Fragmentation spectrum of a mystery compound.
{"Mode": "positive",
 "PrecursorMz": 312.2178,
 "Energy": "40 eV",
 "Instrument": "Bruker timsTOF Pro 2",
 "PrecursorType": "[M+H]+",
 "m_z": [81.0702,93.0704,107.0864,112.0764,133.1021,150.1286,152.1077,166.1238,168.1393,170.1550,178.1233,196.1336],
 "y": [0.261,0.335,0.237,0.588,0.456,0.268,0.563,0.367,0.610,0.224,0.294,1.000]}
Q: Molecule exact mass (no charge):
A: 311.2097
Q: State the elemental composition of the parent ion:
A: C17H30NO4+
Q: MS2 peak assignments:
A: 196.1336 C11H18NO2+; 178.1233 C11H16NO+; 168.1393 C10H18NO+; 166.1238 C10H16NO+; 152.1077 C9H14NO+; 133.1021 C10H13+; 112.0764 C6H10NO+; 93.0704 C7H9+
Q: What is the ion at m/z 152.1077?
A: C9H14NO+
Q: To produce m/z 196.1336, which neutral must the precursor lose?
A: C6H12O2
Q: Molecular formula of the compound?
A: C17H29NO4
Q: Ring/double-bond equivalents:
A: 4
Q: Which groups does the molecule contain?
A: amide; alcohol; piperidine
Q: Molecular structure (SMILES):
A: O=C(CC1(O)CCOCC1)N1CCCC(C2CCOCC2)C1
